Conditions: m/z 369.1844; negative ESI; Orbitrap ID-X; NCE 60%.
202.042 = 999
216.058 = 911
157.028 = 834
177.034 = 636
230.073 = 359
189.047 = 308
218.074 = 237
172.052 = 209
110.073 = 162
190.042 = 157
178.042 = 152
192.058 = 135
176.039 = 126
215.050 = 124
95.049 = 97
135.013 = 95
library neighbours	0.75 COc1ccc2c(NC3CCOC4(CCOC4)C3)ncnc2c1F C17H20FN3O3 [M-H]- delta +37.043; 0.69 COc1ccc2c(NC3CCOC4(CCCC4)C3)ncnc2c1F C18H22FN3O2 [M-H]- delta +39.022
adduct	[M-H]-
neutral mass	370.1917
formula	C19H23FN6O
precursor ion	C19H22FN6O-
fragments	230.073 C12H9FN3O-, 216.058 C11H7FN3O-, 202.042 C10H5FN3O-
smiles	n1cnc2c(F)c(OC)ccc2c1NC1CCCN(c2cc(C)nn2C)C1
